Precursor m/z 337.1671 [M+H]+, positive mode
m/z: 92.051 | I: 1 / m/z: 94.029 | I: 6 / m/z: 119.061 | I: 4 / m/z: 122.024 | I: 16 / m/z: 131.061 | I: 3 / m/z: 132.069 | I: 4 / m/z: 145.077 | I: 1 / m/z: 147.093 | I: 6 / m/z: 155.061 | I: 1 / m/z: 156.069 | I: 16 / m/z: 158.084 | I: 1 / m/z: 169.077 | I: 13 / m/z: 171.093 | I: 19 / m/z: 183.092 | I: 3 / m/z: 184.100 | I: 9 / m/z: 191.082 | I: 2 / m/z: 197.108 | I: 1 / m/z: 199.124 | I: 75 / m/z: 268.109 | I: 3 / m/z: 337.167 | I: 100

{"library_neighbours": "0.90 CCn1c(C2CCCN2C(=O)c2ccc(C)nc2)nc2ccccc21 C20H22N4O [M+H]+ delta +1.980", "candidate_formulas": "C12H20N10S (+1.5 ppm), C13H22F2N4O4 (-3.2 ppm), C19H20N4O2 (+3.6 ppm), C11H21F5N4O2 (+4.0 ppm), C12H17FN10O (+8.2 ppm); 41 CHNOPSFCl formulas within 10 ppm", "formula": "C19H20N4O2", "smiles": "CCn1c(C2CCCN2C(=O)c2cc[nH]c(=O)c2)nc2ccccc21", "instrument": "Bruker timsTOF Pro 2", "collision_energy": "20/40/60 eV combined"}
